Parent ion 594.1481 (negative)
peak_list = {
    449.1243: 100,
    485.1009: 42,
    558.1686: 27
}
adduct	[M+Cl]-
formula	C30H27ClFN5O3
precursor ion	C30H27Cl2FN5O3-
groups	secondary amine; aniline nitrogen; benzene ring; morpholine; pyrimidine; aryl fluoride; aryl chloride
smiles	CC#CC(=NOCC1COCCN1)c1ccc2ncnc(Nc3ccc(OCc4cccc(F)c4)c(Cl)c3)c2c1
name	Epertinib
instrument	Orbitrap ID-X
collision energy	NCE 20
